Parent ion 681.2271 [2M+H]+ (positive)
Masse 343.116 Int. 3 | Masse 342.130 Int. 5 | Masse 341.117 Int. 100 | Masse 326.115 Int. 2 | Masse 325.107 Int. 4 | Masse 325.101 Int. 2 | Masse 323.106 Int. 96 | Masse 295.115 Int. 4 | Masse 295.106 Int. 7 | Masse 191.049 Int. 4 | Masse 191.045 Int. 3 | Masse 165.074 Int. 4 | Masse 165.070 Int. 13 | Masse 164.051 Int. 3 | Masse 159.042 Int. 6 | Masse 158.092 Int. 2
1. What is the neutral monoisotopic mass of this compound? 340.1093
2. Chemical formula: C15H20N2O5S
3. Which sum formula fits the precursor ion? C30H41N4O10S2+
4. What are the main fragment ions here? 341.117 C15H21N2O5S+, 323.106 C15H19N2O4S+
5. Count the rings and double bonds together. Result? 7
6. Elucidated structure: CS(=O)(=O)NC1CCN(C(=O)CCc2ccccc2C(=O)O)C1
7. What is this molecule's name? 2-[3-(3-methanesulfonamidopyrrolidin-1-yl)-3-oxopropyl]benzoic acid
8. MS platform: Bruker timsTOF Pro 2
9. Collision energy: stepped 20/40/60 eV
10. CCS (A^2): 230.9
